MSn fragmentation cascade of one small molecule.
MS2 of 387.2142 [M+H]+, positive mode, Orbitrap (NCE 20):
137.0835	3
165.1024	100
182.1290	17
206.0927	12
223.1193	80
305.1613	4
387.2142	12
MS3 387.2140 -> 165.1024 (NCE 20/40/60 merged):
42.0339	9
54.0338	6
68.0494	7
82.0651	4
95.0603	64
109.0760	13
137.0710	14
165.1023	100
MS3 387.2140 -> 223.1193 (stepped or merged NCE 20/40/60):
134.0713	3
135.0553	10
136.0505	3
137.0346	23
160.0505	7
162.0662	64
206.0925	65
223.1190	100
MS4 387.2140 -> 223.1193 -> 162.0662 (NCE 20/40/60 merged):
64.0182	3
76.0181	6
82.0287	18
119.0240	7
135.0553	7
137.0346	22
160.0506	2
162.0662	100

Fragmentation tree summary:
C19H27N6O3+ -(C10H14N4O2)-> C9H13N2O+
C19H27N6O3+ -(C9H12N2O)-> C10H15N4O2+ -(C2H7NO)-> C8H8N3O+
- Give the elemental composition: C19H26N6O3
- Output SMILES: Cn1cc(C2OCCCC2NC(=O)Nc2ccc(N3CCOCC3)nc2)cn1
